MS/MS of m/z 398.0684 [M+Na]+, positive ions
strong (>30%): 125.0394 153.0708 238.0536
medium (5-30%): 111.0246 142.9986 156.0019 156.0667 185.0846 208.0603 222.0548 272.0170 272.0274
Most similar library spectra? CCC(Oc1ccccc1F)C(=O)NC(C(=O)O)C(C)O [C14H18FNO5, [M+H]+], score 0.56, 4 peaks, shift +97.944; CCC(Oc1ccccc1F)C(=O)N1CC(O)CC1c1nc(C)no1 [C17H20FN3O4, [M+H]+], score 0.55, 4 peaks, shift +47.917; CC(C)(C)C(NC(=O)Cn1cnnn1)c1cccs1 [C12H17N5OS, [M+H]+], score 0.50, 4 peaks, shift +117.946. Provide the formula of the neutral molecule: C18H15ClFN3O3. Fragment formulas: 272.0170 C11H8ClN3NaO2+; 153.0708 C9H10FO+; 125.0394 C7H6FO+; 111.0246 C6H4FO+. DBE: 12. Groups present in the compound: amide, benzene ring, aryl fluoride, aryl chloride. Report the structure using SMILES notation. c1cc(Cl)ccc1-c1nonc1NC(=O)C(CC)Oc1ccccc1F. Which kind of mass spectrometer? Bruker timsTOF Pro 2. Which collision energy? 40 eV. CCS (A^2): 197.8.
